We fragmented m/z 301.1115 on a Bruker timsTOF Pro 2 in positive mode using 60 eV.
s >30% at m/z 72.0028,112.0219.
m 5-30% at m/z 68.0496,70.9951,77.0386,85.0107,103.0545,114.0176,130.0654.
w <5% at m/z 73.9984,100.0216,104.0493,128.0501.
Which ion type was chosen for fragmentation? [M+H]+
Best-fit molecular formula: C15H16N4OS
What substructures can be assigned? nitrile; urea; benzene ring; thiazole
Best-matching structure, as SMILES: C(#N)c1ccc(C(C)NC(=O)NCc2nc(C)cs2)cc1
